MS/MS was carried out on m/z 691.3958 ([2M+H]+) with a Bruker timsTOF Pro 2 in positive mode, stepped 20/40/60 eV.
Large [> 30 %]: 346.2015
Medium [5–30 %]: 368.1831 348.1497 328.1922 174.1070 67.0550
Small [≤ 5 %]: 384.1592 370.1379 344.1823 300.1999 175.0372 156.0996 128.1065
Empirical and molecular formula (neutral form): C20H27NO4. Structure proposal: COCC1(C(=O)O)CCCN(C(=O)CC2CC(c3ccccc3)C2)C1.
